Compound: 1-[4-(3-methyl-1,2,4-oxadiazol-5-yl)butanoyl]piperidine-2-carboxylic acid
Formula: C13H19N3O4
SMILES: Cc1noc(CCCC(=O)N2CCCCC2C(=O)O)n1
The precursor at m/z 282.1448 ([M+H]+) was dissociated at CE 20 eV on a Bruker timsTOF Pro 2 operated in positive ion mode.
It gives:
idx|mass|intensity [%]|assignment
1|84.0813|10|C5H10N+
2|125.0723|3|C6H9N2O+
3|130.0869|17|C6H12NO2+
4|153.0667|100|C7H9N2O2+
5|264.1338|10|C13H18N3O3+
6|282.1448|10|C13H20N3O4+
Collision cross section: 162.0
